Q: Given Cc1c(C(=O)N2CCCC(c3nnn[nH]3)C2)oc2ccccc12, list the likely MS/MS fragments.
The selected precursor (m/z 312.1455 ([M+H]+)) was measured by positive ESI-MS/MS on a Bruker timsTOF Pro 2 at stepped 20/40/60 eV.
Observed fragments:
77.039:113 103.055:252 115.054:33 131.049:34 159.045:999 180.089:234 242.118:31 312.146:127
CCS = 172.8
